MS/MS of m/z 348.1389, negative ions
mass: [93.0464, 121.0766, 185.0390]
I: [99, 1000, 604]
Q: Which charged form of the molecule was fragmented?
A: [M-H]-
Q: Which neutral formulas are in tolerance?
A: C17H23N3O3S (+0.5 ppm), C17H21ClFN5 (-2.2 ppm), C14H21F6NO2 (-4.2 ppm), C17H20FN3O4 (+6.9 ppm); 60 CHNOPSFCl formulas within 10 ppm
Q: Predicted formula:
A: C17H23N3O3S
Q: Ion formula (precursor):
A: C17H22N3O3S-
Q: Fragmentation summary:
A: 185.0390 C7H9N2O2S-; 121.0766 C7H9N2-; 93.0464 C5H5N2-
Q: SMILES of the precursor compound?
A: n1cc(S(=O)(=O)Nc2cccc(C(C)(C)C)c2O)cn1C1CCC1
Q: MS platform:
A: Bruker timsTOF Pro 2
Q: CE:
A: 40 eV
Q: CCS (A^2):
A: 184.1
